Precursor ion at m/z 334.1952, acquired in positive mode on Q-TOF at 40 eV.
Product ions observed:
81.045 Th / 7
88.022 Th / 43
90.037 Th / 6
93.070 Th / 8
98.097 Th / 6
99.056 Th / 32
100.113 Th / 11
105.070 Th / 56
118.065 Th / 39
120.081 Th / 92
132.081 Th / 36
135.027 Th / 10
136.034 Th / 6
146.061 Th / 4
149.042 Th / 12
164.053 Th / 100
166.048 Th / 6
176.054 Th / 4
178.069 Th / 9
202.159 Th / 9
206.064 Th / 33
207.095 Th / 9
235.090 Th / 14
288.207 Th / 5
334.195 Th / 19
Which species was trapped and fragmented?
[M+H]+
Give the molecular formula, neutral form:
C18H27N3OS
Structure, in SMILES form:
CC1CCCCN1Cc1ccccc1CNC(=O)C1CSCN1
